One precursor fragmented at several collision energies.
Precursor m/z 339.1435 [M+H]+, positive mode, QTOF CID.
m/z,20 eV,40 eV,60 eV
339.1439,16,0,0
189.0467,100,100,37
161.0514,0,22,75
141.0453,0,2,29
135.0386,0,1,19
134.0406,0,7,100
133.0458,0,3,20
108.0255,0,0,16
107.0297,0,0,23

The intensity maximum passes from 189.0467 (C10H6FN2O+) at low energy to 134.0406 (C8H5FN+) at high energy.
Peak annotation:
189.0467 C10H6FN2O+, 161.0514 C9H6FN2+, 141.0453 C9H5N2+, 134.0406 C8H5FN+, 107.0297 C7H4F+
Elemental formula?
C16H17F3N4O
Output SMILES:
c1(F)cc(C(=O)N2CCN(CC(F)F)CC2)ccc1-n1cccn1
